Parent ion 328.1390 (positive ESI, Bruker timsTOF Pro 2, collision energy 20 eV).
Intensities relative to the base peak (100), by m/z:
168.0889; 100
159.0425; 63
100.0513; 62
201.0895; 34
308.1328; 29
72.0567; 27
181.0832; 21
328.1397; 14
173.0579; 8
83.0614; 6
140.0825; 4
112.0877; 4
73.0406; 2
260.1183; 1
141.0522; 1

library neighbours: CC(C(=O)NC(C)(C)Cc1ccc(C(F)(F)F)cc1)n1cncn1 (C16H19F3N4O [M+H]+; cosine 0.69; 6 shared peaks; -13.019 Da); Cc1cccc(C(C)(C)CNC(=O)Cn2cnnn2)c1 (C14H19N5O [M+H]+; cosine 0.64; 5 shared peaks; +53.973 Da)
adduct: [M+H]+
candidate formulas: C14H16F3N5O (+3.1 ppm), C9H23ClN7O2P (-6.8 ppm), C19H21NO2S (+7.4 ppm), C13H24ClF2N3S (-9.3 ppm); 40 CHNOPSFCl formulas within 10 ppm
formula: C14H16F3N5O
rdbe: 8
groups: amide, benzene ring, trifluoromethyl
smiles: CC(C)(Cc1ccc(C(F)(F)F)cc1)NC(=O)Cn1cnnn1
